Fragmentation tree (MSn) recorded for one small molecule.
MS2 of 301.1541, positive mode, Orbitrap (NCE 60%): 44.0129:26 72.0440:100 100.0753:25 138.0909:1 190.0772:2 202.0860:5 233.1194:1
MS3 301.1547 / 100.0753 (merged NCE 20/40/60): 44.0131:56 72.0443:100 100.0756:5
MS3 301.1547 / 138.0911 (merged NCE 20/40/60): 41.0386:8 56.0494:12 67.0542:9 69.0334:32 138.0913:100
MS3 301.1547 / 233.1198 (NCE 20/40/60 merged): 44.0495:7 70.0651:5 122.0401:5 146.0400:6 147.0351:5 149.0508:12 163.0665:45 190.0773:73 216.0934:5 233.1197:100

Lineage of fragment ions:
C17H21N2O3+, minus C12H11NO2 gives C5H10NO+
1. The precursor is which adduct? [M+H]+
2. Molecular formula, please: C17H20N2O3
3. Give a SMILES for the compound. C(=O)(Oc1cc(=O)n2c3c(cccc13)CCC2)N(CC)CC
